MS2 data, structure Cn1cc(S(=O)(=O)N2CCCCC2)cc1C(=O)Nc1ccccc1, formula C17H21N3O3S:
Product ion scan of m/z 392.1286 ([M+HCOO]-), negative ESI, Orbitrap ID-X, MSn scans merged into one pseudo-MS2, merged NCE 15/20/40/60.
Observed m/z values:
# BIG PEAKS (over 30%)
346.123 [C17H20N3O3S-]
# MID-SIZE PEAKS (5 to 30%)
63.962 [O2S-] 141.996 [C5H4NO2S-] 143.004 [C5H5NO2S-] 144.012 [C5H6NO2S-] 148.043 [C5H10NO2S-] 227.086 [C10H15N2O2S-]
# SMALL PEAKS (up to 5%)
64.970 [HO2S-]
